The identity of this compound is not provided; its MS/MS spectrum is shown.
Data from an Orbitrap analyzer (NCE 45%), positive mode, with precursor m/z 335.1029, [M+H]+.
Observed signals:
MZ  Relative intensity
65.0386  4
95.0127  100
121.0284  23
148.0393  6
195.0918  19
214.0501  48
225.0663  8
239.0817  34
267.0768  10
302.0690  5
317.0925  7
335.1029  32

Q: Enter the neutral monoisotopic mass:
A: 334.0954
Q: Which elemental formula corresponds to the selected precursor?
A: C19H15N2O4+
Q: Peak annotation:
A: 317.0925 C19H13N2O3+; 267.0768 C15H11N2O3+; 239.0817 C14H11N2O2+; 225.0663 C13H9N2O2+; 214.0501 C12H8NO3+; 195.0918 C13H11N2+; 121.0284 C7H5O2+; 95.0127 C5H3O2+
Q: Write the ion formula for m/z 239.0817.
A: C14H11N2O2+
Q: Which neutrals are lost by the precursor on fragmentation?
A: H2O (water) to 317.0925
Q: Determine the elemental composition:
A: C19H14N2O4
Q: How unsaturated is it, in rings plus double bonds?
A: 14
Q: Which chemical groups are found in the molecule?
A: amide, lactam, benzene ring, furan
Q: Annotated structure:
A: CN1C(=O)c2cc(NC(=O)c3ccco3)ccc2Oc2ccccc21
